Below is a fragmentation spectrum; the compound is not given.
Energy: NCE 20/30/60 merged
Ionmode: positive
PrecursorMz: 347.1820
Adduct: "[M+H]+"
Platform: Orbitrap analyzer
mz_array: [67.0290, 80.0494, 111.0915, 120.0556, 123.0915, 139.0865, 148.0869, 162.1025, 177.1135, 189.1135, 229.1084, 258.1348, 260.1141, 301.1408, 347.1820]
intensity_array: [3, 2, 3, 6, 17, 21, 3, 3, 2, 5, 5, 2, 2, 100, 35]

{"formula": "C16H22N6O3", "smiles": "CCOCCn1c(-n2nc(C)c(C)c2C)nc2c1c(=O)[nH]c(=O)n2C"}
